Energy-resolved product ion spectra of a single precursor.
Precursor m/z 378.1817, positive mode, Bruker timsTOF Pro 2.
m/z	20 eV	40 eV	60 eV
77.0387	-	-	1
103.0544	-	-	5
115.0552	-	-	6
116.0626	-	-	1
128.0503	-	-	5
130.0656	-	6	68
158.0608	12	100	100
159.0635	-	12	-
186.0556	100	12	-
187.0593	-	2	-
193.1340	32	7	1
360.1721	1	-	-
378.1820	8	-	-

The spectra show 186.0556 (C11H8NO2+) as the strongest signal at low energy, with 158.0608 (C10H8NO+) taking its place at high energy.
ADDUCT	[M+H]+
FORMULA	C22H23N3O3
SMILES	c1ccc(N2CCOCC2)c(C)c1NC(=O)Cc1cc2ccccc2[nH]c1=O
